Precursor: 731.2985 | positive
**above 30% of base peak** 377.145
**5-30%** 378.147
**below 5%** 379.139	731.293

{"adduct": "[2M+Na]+", "formula": "C16H26N4OS2", "instrument": "Bruker timsTOF Pro 2", "collision_energy": "20 eV", "ccs": "276.8"}
